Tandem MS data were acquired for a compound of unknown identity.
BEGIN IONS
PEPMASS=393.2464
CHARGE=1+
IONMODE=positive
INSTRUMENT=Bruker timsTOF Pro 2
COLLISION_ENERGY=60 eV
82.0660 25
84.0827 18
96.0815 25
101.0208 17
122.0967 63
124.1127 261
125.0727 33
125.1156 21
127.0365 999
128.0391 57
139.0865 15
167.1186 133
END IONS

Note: [M+H]+ assumed; M = 393.2464 - 1.0073 = 392.2391 Da.
Taking C21H30F2N4O from the 42 candidates at 10 ppm (+0.9 ppm error, RDBE 8).
What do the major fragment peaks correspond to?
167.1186 C9H15N2O+, loss of C12H16F2N2
127.0365 C7H5F2+, loss of C14H26N4O
125.0727 C6H9N2O+, loss of C15H22F2N2
124.1127 C8H14N+, loss of C13H17F2N3O
122.0967 C8H12N+, loss of C13H19F2N3O
Here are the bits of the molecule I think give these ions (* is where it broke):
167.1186 *C(=O)NC1CCN(C2CC2)CC1
127.0365 *Cc1ccc(F)c(F)c1
124.1127 *C1CCN(C2CC2)CC1
122.0967 *C1CCN(C2CC2)CC1
Assigned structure O=C(NC1CCN(Cc2ccc(F)c(F)c2)CC1)NC1CCN(C2CC2)CC1; molecular formula C21H30F2N4O.
